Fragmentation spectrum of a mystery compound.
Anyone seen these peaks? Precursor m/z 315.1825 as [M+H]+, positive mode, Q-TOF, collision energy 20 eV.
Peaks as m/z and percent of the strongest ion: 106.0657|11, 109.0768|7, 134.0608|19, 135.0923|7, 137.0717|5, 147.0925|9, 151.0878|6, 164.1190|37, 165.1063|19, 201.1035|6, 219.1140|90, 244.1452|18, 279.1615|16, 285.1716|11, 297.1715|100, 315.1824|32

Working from [M+H]+: M = 315.1825 - 1.0073 = 314.1752 Da.
10 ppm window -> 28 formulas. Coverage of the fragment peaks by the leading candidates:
C8H24FN8O2P +2.7 ppm, 75%
C17H22N4O2 +3.0 ppm, 90%
C10H19FN10O +7.9 ppm, 90%
Tied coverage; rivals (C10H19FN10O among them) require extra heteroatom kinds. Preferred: C17H22N4O2, +3.0 ppm, RDBE 9.
Key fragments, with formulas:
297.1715 C17H21N4O+, loss of water (H2O)
285.1716 C16H21N4O+, loss of formaldehyde (CH2O)
279.1615 C17H19N4+, loss of two waters (H4O2)
219.1140 C12H15N2O2+, loss of C5H8N2
164.1190 C9H14N3+, loss of C8H9NO2
134.0608 C8H8NO+, loss of C9H15N3O
106.0657 C7H8N+, loss of C10H15N3O2
Q: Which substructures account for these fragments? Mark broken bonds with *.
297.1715 *CCC(NC(=O)c1cc(C)c(C)cn1)C(*)c1cn(C)nc1C
285.1716 *CC(NC(=O)c1cc(C)c(C)cn1)C(*)c1cn(C)nc1C
219.1140 *C1OCCC1NC(=O)c1cc(C)c(C)cn1
134.0608 *C(=O)c1cc(C)c(C)cn1
So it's Cc1cnc(C(=O)NC2CCOC2c2cn(C)nc2C)cc1C, which fits C17H22N4O2.
